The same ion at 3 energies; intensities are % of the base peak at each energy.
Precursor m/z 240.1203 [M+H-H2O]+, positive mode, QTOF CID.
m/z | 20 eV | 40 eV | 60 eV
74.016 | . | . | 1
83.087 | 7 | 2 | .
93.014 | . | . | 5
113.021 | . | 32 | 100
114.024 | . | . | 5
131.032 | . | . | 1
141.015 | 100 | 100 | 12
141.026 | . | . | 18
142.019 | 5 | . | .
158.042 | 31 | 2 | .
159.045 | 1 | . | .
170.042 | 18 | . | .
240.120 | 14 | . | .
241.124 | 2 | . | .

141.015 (C7H3F2O+) rules the low-energy spectrum, and 113.021 (C6H3F2+) rules the high-energy one.
{"fragments": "170.042 C8H6F2NO+; 158.042 C7H6F2NO+; 141.015 C7H3F2O+; 113.021 C6H3F2+", "formula": "C13H17F2NO2", "smiles": "CC(C)C(C)(O)CNC(=O)c1ccc(F)c(F)c1"}
